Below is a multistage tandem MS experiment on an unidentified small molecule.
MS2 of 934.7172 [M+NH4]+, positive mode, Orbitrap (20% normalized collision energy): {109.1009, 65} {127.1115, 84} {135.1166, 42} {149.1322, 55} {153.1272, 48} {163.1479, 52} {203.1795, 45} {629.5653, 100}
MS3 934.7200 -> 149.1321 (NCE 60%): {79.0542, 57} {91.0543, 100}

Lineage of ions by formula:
C51H100NO13+ -(C40H83NO13)-> C11H17+
{"formula": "C51H96O13", "smiles": "C(CC(C)(O)CCCC(C)(O)CCCC(C)(O)CCCC(C)(O)CCCC(C)(O)CCC=C(C)C)CC(C)(O)C(O)CCC(C)=CCCC(C)=CCOC1OC(CO)C(O)C(O)C1O"}
